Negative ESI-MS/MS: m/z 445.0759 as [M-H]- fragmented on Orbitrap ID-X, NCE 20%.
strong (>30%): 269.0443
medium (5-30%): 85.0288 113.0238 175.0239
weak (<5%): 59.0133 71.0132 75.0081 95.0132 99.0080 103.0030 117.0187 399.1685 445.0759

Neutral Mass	446.0849
Neutral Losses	C6H8O6 (an anhydro-hexuronic acid) to 269.0443
Diagnostic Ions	175.0239 = glucuronate minus water, 113.0238 = hexuronic-acid or hexose ring fragment, 59.0133 = acetate or sugar cross-ring ion
Formula	C21H18O11
Name	Baicalin
Smiles	O=C(O)C1OC(Oc2cc3oc(-c4ccccc4)cc(=O)c3c(O)c2O)C(O)C(O)C1O
